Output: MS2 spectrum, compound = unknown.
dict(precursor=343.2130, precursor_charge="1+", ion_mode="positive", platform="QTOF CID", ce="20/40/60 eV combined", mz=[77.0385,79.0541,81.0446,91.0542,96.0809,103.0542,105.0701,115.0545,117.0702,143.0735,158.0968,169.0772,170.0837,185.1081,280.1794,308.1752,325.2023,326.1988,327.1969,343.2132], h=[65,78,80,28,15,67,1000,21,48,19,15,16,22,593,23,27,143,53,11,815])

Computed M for [M+H]+: 343.2130 - 1.0073 = 342.2057
With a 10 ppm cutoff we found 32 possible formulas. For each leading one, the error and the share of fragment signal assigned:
C19H26N4O2 +0.4 ppm, 97%
C16H27FN4O3 -2.9 ppm, 69%
C17H31N2O3P -4.4 ppm, 70%
C12H23FN10O +4.9 ppm, 70%
C15H22N10 +8.3 ppm, 89%
C15H22N10 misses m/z 325.2023; C19H26N4O2 gets it as C19H25N4O+.
Given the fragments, C19H26N4O2 is the most plausible formula (+0.4 ppm; RDBE 9).
With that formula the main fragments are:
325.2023 C19H25N4O+, loss of water (H2O)
185.1081 C12H13N2+, loss of C7H14N2O2
105.0701 C8H9+, loss of C11H18N4O2
81.0446 C4H5N2+, loss of C15H22N2O2
79.0541 C6H7+, loss of C13H20N4O2
Product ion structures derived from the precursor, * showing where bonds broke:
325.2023 *C1(CC(N)=O)CCCN(Cc2ccn(CCc3ccccc3)n2)C1
185.1081 *Cc1ccn(CCc2ccccc2)n1
105.0701 *CCc1ccccc1
79.0541 *c1ccccc1
Name: 2-(3-hydroxy-1-{[1-(2-phenylethyl)-1H-pyrazol-3-yl]methyl}piperidin-3-yl)acetamide; Formula: C19H26N4O2; SMILES: NC(=O)CC1(O)CCCN(Cc2ccn(CCc3ccccc3)n2)C1
